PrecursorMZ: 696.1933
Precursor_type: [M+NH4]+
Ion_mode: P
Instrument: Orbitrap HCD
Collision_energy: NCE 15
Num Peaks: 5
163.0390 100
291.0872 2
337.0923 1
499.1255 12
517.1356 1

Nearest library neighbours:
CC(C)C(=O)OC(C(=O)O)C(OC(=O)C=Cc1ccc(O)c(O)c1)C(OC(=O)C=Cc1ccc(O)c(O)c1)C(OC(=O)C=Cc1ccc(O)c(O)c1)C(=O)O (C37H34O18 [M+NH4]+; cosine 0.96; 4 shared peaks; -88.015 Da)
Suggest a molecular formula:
C34H30O15
List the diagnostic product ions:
163.0390 = caffeoyl acylium
What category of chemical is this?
Organic oxygen compounds > Organooxygen compounds > Alcohols and polyols
Assigned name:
3,4,5-tricaffeoylquinic acid
SMILES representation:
O=C(C=Cc1ccc(O)c(O)c1)OC1CC(O)(C(=O)O)CC(OC(=O)C=Cc2ccc(O)c(O)c2)C1OC(=O)C=Cc1ccc(O)c(O)c1
Family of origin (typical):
Asteraceae
